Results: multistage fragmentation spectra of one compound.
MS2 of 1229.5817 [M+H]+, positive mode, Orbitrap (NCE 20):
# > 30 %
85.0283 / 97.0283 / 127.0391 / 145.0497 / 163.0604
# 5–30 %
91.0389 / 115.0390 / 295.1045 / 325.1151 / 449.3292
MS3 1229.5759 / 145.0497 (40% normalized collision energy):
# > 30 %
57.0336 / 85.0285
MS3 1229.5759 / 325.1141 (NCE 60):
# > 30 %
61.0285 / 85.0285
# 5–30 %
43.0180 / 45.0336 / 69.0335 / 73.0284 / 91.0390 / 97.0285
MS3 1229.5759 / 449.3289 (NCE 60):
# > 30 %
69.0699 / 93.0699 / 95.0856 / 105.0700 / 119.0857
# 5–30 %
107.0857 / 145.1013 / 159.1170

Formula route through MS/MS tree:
C56H93O29+, minus C50H84O25 gives C6H9O4+
C56H93O29+, minus C44H72O19 gives C12H21O10+
C56H93O29+, minus C29H48O24 gives C27H45O5+
Formula: C56H92O29
Np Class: Terpenoids / Steroids / Spirostane steroids
Smiles: CC1CCC2(OC1)OC1C(O)C3C4CCC5CC(OC6OC(CO)C(OC7OC(CO)C(O)C(OC8OCC(O)C(O)C8O)C7OC7OC(CO)C(O)C(OC8OC(CO)C(O)C(O)C8O)C7O)C(O)C6O)C(O)CC5(C)C4CCC3(C)C1C2C
Name: Digitonin
Reported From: Digitalis purpurea, Digitalis lanata, among others
